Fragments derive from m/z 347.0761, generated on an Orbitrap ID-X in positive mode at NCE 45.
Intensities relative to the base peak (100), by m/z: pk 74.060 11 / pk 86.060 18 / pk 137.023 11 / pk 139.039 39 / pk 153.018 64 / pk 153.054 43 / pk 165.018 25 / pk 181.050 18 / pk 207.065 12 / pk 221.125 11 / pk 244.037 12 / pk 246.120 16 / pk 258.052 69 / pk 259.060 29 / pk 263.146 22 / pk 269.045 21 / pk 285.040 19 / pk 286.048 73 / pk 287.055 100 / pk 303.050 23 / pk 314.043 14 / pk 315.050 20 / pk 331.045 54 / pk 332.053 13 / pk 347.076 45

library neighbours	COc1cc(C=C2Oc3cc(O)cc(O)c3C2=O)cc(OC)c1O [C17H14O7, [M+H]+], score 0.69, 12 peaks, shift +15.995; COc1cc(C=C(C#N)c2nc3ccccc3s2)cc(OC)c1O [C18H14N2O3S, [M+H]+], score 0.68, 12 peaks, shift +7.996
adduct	[M+H]+
neutral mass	346.0689
formula	C17H14O8
rdbe	11
groups	phenol, methoxy, benzene ring
smiles	COc1cc(-c2oc3cc(O)cc(O)c3c(=O)c2O)cc(OC)c1O
name	Syringetin
reported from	Pinus halepensis, Pinus brutia
